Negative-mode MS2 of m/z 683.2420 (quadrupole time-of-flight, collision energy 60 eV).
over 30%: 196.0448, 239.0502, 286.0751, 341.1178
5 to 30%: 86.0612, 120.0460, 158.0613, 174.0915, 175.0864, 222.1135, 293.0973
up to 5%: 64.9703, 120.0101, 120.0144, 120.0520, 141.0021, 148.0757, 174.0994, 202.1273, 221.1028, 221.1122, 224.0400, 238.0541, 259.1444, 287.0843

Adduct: [2M-H]-
Formula: C15H22N2O5S
Fragments: 341.1178 C15H21N2O5S-; 286.0751 C12H16NO5S-; 222.1135 C12H16NO3-; 174.0915 C11H12NO-; 120.0460 C7H6NO-
Smiles: C=CCNS(=O)(=O)c1cccc(C(=O)NCC(C)(CO)CO)c1
Name: N-[3-hydroxy-2-(hydroxymethyl)-2-methylpropyl]-3-[(prop-2-en-1-yl)sulfamoyl]benzamide
